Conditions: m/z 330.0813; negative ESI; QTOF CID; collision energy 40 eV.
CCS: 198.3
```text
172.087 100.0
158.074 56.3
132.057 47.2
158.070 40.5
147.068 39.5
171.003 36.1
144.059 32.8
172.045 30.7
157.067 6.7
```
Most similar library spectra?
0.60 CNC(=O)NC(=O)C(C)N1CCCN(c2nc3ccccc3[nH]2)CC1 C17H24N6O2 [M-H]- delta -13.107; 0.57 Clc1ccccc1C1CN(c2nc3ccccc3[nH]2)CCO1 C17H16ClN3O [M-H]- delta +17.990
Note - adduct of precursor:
[M-H]-
Chemical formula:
C17H15ClFN3O
Canonical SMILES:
Fc1ccc(C2CN(c3nc4ccccc4[nH]3)CCO2)c(Cl)c1
